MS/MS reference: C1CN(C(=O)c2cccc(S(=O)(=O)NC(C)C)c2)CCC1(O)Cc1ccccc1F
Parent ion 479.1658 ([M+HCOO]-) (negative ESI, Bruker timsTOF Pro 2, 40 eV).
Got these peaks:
(241.065, 1000)(C10H13N2O3S-)  (109.045, 151)(C7H6F-)  (323.109, 138)  (109.049, 67)  (253.065, 67)(C11H13N2O3S-)
